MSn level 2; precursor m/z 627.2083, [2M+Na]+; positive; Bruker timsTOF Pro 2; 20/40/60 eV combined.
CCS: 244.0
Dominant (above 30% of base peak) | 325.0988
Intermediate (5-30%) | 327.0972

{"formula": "C16H18N2O2S", "precursor_ion": "C32H36N4NaO4S2+"}
